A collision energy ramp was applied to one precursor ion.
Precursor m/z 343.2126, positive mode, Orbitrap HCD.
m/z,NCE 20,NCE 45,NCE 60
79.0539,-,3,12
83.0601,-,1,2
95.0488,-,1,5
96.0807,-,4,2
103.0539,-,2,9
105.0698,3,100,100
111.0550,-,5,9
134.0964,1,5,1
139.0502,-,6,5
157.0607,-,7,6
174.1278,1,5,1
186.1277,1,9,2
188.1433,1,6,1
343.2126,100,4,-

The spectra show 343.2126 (C19H27N4O2+) as the strongest signal at low energy, with 105.0698 (C8H9+) taking its place at high energy.
{"adduct": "[M+H]+", "fragments": "105.0698 C8H9+, 79.0539 C6H7+", "formula": "C19H26N4O2", "smiles": "CN1N=C(C(=O)NCC2CCN(CCc3ccccc3)C2)CCC1=O"}
